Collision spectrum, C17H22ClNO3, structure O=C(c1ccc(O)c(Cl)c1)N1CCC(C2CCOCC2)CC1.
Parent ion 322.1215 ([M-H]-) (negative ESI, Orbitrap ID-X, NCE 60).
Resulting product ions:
65.0029 = 79 "C4HO-", 91.0185 = 142 "C6H3O-", 108.0212 = 76, 125.9872 = 381 "C6H3ClO-", 126.9958 = 76 "C6H4ClO-", 153.9819 = 157 "C7H3ClO2-", 182.0010 = 116 "C8H5ClNO2-", 236.0475 = 244 "C12H11ClNO2-", 286.1442 = 149 "C17H20NO3-", 322.1209 = 1000 "C17H21ClNO3-"
